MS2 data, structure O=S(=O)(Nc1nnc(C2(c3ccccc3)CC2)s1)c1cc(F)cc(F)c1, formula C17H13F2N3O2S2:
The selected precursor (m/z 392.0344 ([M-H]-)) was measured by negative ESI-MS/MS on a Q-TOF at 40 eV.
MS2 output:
HIGH, >30%: 216.9893
MID, 5-30%: 113.0200 [C6H3F2-] / 153.0271 / 176.9829 [C6H3F2O2S-]
LOW, <5%: 392.0338 [C17H12F2N3O2S2-]
